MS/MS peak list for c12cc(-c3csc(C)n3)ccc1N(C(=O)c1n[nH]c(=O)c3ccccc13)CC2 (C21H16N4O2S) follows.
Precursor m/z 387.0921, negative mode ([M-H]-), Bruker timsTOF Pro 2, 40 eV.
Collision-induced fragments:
116.0260=112; 145.0414=358 "C8H5N2O-"; 174.0376=225 "C10H8NS-"; 213.0483=96 "C12H9N2S-"; 215.0645=515 "C12H11N2S-"; 387.0922=1000 "C21H15N4O2S-"
CCS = 202.8
